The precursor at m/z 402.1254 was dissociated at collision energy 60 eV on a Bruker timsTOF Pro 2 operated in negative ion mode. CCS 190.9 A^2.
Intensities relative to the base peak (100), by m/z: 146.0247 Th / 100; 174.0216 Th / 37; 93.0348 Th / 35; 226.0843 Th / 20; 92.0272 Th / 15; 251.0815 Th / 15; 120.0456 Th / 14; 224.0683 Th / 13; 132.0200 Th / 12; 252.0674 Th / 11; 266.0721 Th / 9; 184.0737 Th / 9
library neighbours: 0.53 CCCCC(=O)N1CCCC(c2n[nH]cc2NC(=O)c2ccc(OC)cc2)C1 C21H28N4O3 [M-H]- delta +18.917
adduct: [M-H]-
formula: C23H18FN3O3
fragments: 251.0815 C15H11N2O2-; 146.0247 C8H4NO2-; 120.0456 C7H6NO-; 93.0348 C6H5O-
smiles: O=C(NCc1ccccc1)c1cccc(OCc2nc(-c3ccc(F)cc3)no2)c1
